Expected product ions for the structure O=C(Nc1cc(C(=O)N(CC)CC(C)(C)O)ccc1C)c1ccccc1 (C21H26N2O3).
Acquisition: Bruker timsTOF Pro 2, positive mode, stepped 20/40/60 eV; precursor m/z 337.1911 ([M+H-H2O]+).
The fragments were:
Ion m/z: 77.039,105.034,165.070,184.076,195.067,210.092,238.087,337.192
Abundance: 16.5,64.9,4.6,4.8,3.9,18.4,100.0,51.2
Collision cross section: 187.0
